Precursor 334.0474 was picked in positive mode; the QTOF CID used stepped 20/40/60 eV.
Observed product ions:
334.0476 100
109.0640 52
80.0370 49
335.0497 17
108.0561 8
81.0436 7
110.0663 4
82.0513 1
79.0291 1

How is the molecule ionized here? [M+H]+. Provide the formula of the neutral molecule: C12H10F3N3O3S. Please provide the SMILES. CN(c1cnccn1)S(=O)(=O)c1cccc(OC(F)(F)F)c1.
